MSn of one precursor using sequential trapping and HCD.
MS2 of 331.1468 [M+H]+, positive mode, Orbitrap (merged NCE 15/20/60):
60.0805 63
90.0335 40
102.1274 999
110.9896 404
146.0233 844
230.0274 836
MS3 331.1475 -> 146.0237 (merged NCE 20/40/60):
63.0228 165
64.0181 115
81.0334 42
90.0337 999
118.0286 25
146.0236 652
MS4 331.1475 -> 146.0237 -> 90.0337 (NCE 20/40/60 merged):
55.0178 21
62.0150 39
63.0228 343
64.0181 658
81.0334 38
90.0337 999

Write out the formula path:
C18H23N2O2S+ -(C10H19NS)-> C8H4NO2+ -(C2O2)-> C6H4N+
1. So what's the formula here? C18H22N2O2S
2. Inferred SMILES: CCCN(CCC)C(=O)c1ccccc1NC(=O)c1cccs1
